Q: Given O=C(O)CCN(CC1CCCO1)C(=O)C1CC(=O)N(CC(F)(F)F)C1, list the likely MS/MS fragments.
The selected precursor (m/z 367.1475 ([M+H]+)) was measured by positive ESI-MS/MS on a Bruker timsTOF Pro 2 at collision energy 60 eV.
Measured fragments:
strong (>30%): 110.0215 138.0531 114.0912 166.0475 146.0414 70.0653 112.0368 85.0645
medium (5-30%): 96.0445 96.0811 92.0306 98.0398 67.0542 91.0353 126.0534 118.0464 83.0100 84.0805 68.0489 84.0443
Ion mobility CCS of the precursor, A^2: 178.8
